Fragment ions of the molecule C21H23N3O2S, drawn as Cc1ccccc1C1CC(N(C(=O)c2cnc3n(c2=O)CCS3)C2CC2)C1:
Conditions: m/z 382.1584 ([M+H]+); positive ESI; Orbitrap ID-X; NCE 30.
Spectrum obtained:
117.0696 3
145.1010 51
181.0066 15
199.0170 100
238.0646 3
